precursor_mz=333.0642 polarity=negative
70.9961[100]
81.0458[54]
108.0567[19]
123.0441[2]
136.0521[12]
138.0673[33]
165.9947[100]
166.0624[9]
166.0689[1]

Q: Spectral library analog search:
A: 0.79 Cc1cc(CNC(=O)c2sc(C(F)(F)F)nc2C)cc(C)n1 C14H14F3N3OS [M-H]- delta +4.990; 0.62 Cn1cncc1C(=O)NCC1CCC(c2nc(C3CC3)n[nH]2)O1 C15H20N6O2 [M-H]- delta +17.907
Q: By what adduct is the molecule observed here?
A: [M-H]-
Q: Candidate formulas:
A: C12H13F3N4O2S (+1.0 ppm), C15H20Cl2O4 (-7.1 ppm), C10H17ClF2N2O6 (-8.5 ppm); 99 CHNOPSFCl formulas within 10 ppm
Q: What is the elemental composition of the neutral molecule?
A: C12H13F3N4O2S
Q: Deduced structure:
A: Cc1nc(C(F)(F)F)sc1C(=O)NC(CO)c1ccnn1C
Q: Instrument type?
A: Bruker timsTOF Pro 2
Q: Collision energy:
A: 40 eV
Q: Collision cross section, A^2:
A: 169.6
